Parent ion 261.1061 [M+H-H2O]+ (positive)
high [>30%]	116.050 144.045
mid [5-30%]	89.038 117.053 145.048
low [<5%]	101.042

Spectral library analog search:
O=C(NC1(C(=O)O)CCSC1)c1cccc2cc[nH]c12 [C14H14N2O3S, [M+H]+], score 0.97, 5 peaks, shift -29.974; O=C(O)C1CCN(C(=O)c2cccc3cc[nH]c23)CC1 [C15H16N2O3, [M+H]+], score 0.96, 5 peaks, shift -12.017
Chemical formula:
C14H18N2O2S
Precursor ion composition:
C14H17N2OS+
Give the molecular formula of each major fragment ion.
144.045 C9H6NO+; 116.050 C8H6N+
Sum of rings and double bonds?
7
Compound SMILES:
CSC(CO)C(C)NC(=O)c1cccc2cc[nH]c12
Instrument:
Bruker timsTOF Pro 2
Which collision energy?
40 eV
Collision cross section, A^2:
157.5
